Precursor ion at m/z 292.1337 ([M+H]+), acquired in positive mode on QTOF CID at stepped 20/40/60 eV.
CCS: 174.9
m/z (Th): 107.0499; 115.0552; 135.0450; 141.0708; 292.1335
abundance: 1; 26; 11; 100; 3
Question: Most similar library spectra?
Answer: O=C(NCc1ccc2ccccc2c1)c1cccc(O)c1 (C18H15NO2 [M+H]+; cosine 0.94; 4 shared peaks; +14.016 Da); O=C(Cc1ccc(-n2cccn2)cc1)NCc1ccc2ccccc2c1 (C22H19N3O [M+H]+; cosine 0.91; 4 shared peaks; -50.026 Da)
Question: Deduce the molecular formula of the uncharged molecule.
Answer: C19H17NO2
Question: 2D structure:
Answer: Cc1ccc(C(=O)NCc2ccc3ccccc3c2)cc1O
